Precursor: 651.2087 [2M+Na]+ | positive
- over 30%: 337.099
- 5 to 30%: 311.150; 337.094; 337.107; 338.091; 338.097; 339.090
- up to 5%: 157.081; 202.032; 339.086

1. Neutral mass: 314.1089
2. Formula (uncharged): C17H18N2O2S
3. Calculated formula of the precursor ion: C34H36N4NaO4S2+
4. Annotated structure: Cc1ccc(NC(=O)CSCC(=O)Nc2ccccc2)cc1
5. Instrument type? Bruker timsTOF Pro 2
6. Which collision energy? 60 eV
7. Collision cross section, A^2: 246.2
